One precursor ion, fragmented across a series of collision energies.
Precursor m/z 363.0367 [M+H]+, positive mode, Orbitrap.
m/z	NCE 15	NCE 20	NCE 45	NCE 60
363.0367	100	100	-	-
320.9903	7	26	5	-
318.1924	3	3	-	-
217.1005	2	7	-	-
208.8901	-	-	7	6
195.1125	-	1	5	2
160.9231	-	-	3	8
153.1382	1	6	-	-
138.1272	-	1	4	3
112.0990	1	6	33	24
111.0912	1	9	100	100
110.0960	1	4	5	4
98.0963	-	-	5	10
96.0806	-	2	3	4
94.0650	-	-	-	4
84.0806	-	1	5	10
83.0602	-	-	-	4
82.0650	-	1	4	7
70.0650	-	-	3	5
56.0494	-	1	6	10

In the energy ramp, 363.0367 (C13H20BrN2O3S+) starts as the base peak and 111.0912 (C6H11N2+) ends as it.
- From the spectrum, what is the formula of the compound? C13H19BrN2O3S
- Enter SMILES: CC1CC(N2CCCC2)CN1S(=O)(=O)c1occc1Br
